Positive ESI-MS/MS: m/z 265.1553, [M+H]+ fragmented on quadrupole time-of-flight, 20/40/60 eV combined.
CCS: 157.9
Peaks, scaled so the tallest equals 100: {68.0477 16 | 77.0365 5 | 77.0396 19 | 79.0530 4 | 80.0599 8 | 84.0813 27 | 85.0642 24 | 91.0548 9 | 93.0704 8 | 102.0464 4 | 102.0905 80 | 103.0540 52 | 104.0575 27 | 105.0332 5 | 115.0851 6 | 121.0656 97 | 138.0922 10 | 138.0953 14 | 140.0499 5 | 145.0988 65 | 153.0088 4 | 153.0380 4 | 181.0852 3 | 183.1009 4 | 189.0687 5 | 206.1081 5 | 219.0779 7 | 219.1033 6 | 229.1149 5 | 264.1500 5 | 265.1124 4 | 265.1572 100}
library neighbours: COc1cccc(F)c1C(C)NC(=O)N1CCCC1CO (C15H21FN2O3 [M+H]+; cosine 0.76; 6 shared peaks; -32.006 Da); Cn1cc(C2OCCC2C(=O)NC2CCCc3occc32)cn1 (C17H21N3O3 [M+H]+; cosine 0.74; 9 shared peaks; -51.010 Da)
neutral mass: 264.1474
formula: C14H20N2O3
diagnostic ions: 91.0548 = benzyl/tropylium; 77.0396 = phenyl
rdbe: 6
smiles: CC1OCCC1NC(=O)NC(CO)c1ccccc1
